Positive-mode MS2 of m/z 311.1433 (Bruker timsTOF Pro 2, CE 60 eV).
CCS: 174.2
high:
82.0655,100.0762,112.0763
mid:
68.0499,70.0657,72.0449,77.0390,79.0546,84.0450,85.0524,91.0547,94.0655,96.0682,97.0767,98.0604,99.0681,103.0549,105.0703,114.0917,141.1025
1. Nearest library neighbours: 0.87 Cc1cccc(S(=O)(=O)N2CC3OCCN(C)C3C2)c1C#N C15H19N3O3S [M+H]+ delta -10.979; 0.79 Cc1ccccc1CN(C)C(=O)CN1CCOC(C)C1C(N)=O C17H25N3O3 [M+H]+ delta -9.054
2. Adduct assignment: [M+H]+
3. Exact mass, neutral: 310.1351
4. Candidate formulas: C15H22N2O3S (+2.9 ppm), C15H22F4S (-5.8 ppm), C12H26N2O3S2 (-7.9 ppm); 35 CHNOPSFCl formulas within 10 ppm
5. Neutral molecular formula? C15H22N2O3S
6. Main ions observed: 112.0763 C6H10NO+, 100.0762 C5H10NO+, 82.0655 C5H8N+
7. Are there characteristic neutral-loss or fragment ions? 100.0762 = methylene-morpholinium; 77.0390 = phenyl; 70.0657 = pyrrolinium (proline/pyrrolidine immonium)
8. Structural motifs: tertiary amine; sulfonamide; benzene ring; morpholine; pyrrolidine
9. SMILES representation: CCc1ccccc1S(=O)(=O)N1CC2OCCN(C)C2C1
